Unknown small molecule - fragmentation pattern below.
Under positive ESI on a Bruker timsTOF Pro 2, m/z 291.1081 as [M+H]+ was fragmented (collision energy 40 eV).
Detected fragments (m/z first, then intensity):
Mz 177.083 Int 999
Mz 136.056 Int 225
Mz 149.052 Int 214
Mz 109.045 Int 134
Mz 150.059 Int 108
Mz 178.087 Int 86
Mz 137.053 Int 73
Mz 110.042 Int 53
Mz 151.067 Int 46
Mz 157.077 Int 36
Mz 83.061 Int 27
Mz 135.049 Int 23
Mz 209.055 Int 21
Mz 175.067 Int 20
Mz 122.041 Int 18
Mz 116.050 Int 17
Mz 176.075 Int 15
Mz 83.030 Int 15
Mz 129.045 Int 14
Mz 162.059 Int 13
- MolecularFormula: C14H15FN4S
- Tentative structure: CCn1c(CSc2nccn2C)nc2c(F)cccc21
